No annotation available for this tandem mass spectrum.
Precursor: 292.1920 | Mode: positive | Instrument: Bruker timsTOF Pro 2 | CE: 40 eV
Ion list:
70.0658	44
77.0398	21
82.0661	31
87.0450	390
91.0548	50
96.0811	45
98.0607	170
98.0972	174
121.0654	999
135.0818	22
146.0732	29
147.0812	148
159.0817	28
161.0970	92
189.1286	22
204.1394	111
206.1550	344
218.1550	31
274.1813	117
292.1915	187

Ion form [M+H]+; neutral M computed as 292.1920 - 1.0073 = 291.1847.
10 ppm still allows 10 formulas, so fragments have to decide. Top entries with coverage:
C17H25NO3 +4.4 ppm, 84%
C12H26ClN5O +7.3 ppm, 38%
C11H26N5O2P +7.9 ppm, 39%
C10H22FN7O2 +9.7 ppm, 39%
With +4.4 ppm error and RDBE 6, C17H25NO3 fits the fragments better than the alternatives.
Candidate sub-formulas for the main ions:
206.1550 C13H20NO+, loss of C4H6O2
121.0654 C8H9O+, loss of C9H17NO2; methoxybenzyl
98.0972 C6H12N+, loss of C11H14O3
98.0607 C5H8NO+, loss of C12H18O2
87.0450 C4H7O2+, loss of C13H19NO
Fragment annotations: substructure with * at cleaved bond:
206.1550 *N1CCC(Cc2ccc(OC)cc2)CC1
121.0654 *Cc1ccc(OC)cc1
87.0450 *CCCC(=O)O
Formula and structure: C17H25NO3; COc1ccc(CC2CCN(CCCC(=O)O)CC2)cc1
